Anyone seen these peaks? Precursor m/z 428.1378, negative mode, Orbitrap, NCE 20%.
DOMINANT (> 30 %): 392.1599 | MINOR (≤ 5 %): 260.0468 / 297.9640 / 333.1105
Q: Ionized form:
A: [M+Cl]-
Q: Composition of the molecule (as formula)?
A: C22H23N3O4
Q: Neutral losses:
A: ClH (hydrogen chloride) to 392.1599
Q: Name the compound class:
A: Organoheterocyclic compounds > Diazanaphthalenes > Benzodiazines
Q: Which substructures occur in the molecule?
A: methoxy, aniline nitrogen, benzene ring, pyrimidine, alkyne
Q: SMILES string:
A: C#Cc1cccc(Nc2ncnc3cc(OCCOC)c(OCCOC)cc23)c1
Q: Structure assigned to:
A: Erlotinib
